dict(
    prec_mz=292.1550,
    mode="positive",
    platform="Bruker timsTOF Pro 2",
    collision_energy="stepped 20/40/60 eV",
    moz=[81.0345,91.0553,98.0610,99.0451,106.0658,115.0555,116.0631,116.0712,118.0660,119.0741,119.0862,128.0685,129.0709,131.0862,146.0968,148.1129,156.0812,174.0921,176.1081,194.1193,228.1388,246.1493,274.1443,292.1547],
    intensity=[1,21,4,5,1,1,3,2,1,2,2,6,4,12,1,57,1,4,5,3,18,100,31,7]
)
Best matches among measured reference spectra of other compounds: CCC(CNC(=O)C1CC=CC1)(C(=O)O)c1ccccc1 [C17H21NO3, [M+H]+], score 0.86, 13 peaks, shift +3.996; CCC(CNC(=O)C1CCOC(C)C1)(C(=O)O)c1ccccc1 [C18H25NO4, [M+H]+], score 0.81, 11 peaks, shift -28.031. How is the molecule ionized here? [M+H]+. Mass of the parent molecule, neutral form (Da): 291.1471. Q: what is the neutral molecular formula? C16H21NO4. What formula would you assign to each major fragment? 274.1443 C16H20NO3+, 246.1493 C15H20NO2+, 228.1388 C15H18NO+, 148.1129 C10H14N+, 91.0553 C7H7+. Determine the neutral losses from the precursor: H2O (water) to 274.1443; CH2O2 (formic acid (or H2O + CO)) to 246.1493. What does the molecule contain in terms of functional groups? carboxylic acid, amide, alcohol, benzene ring. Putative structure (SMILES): CCC(CNC(=O)C1CC(O)C1)(C(=O)O)c1ccccc1.
